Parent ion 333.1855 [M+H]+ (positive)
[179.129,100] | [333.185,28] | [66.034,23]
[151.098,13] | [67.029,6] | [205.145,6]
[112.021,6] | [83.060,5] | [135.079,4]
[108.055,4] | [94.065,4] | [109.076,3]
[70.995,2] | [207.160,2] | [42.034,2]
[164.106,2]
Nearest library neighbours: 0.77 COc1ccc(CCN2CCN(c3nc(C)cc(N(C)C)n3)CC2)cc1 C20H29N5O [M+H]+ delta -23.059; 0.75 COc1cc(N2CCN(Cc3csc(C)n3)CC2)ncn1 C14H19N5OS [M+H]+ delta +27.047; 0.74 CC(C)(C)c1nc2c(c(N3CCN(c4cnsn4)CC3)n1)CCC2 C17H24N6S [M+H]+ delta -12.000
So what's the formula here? C16H24N6S
Canonical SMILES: C1CN(Cc2csc(C)n2)CCN1c1nc(C)cc(NCC)n1
Instrument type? Orbitrap ID-X, MSn scans merged into one pseudo-MS2
Collision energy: NCE 20/30/40/60 merged
